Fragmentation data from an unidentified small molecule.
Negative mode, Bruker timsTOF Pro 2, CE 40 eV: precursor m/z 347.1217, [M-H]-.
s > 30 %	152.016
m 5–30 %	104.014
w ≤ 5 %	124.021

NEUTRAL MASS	348.1285
PRECURSOR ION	C18H17F2N2O3-
FRAGMENTS	152.016 C7H3FNO2-, 124.021 C6H3FNO-, 104.014 C6H2NO-
FORMULA	C18H18F2N2O3
RDBE	10
GROUPS	amide; benzene ring; aryl fluoride
SMILES	CC(=O)N(C)CC(=O)Nc1ccc(OCc2cccc(F)c2)c(F)c1
